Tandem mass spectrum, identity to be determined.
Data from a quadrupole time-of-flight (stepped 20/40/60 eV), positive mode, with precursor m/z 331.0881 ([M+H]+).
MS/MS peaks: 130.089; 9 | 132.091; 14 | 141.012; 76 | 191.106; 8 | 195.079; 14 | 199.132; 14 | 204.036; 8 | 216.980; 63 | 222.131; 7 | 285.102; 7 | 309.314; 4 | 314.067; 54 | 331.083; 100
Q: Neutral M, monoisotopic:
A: 330.0805
Q: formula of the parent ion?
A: C14H20ClN2O3S+
Q: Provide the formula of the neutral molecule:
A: C14H19ClN2O3S
Q: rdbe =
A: 6
Q: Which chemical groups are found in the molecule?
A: amide, secondary amine, benzene ring, piperazine, aryl chloride
Q: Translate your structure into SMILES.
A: CC1CN(C(=O)c2cc(S(C)(=O)=O)ccc2Cl)CC(C)N1
